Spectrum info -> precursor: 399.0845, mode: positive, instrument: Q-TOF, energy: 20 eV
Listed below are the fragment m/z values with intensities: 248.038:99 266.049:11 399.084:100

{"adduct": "[M+H]+", "formula": "C20H18N2O3S2", "smiles": "COc1cccc(-c2nc(C(=O)N3CCSc4ccccc43)cs2)c1OC"}
